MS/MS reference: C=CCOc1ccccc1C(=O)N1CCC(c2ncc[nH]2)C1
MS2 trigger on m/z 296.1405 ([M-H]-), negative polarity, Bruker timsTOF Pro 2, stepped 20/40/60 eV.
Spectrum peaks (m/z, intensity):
mass_to_charge = np.array([93.034,93.046,106.054,107.061,118.030,134.072,136.041,136.088,162.056,256.110,296.141])
intensity = np.array([5.1,9.4,2.3,8.4,3.2,12.3,7.6,48.9,5.1,28.5,100.0])
assignment = ["C6H5O-","C5H5N2-","C6H6N2-","C6H7N2-","C7H4NO-","C7H8N3-","C7H6NO2-","C7H10N3-","C9H8NO2-","C14H14N3O2-","C17H18N3O2-"]
CCS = 170.5
